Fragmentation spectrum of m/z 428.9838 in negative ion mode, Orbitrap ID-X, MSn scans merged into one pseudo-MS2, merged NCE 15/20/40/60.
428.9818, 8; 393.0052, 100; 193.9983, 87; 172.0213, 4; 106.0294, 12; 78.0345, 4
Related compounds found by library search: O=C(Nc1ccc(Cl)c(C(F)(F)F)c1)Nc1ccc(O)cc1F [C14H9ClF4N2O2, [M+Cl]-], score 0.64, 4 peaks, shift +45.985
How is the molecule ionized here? [M+Cl]-
Formulas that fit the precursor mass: C15H8ClF5N2O3 (+0.1 ppm), C23H7ClN2O3 (-0.3 ppm), C14H13Cl2F5O3 (-4.5 ppm), C11H9F2N4O8P (+4.5 ppm); 120 CHNOPSFCl formulas within 5 ppm
Provide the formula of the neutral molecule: C15H8ClF5N2O3
Neutral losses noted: ClH (hydrogen chloride) to 393.0052
Can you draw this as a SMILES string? O=C(Nc1ccc2c(c1)OC(F)(F)O2)Nc1ccc(Cl)c(C(F)(F)F)c1
